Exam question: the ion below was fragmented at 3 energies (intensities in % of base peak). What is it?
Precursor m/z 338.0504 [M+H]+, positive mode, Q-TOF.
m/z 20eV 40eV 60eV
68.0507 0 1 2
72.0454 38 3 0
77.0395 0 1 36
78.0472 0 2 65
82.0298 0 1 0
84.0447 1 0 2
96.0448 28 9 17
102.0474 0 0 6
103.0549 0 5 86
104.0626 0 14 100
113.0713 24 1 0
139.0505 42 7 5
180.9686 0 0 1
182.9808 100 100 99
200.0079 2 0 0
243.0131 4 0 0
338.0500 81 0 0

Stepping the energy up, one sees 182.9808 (C8H8Br+) lose its lead to 104.0626 (C8H8+).
FRAGMENTS	182.9808 C8H8Br+, 139.0505 C6H7N2O2+, 113.0713 C5H9N2O+, 104.0626 C8H8+, 103.0549 C8H7+, 96.0448 C5H6NO+, 77.0395 C6H5+, 72.0454 C3H6NO+
FORMULA	C14H16BrN3O2
SMILES	Cc1cc(CNC(=O)NCc2cccc(C)c2Br)on1
NAME	1-[(2-bromo-3-methylphenyl)methyl]-3-[(3-methyl-1,2-oxazol-5-yl)methyl]urea
